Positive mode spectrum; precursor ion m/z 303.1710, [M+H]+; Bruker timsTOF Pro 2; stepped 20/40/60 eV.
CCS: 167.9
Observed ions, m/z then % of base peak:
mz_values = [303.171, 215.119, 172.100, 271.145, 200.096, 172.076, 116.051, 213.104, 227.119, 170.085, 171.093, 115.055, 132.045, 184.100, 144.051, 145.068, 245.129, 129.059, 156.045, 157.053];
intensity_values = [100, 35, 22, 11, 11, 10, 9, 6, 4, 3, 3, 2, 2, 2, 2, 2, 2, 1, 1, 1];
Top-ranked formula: C17H22N2O3
Suggested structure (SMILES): COCC1CN(c2nc3ccc(OC)cc3cc2C)CCO1
What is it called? 6-methoxy-2-[2-(methoxymethyl)morpholin-4-yl]-3-methylquinoline
